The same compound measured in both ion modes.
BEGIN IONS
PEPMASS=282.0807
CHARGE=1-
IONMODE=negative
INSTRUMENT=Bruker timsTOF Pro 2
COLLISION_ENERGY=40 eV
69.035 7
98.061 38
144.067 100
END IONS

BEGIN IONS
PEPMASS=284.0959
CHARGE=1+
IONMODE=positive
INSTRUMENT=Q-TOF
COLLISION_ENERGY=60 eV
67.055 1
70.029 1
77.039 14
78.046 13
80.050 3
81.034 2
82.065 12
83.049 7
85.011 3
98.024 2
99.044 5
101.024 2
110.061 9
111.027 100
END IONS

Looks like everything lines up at 283.0880 from 282.0807 as [M-H]-; 283.0886 from 284.0959 as [M+H]+ neutral.
FORMULA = C13H17NO4S
FRAGMENTS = from the [M-H]- precursor, 144.067 C6H10NO3-, 98.061 C5H8NO-, 69.035 C4H5O-
SMILES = Cc1ccc(CC(=O)N2CCC(O)(C(=O)O)CC2)s1
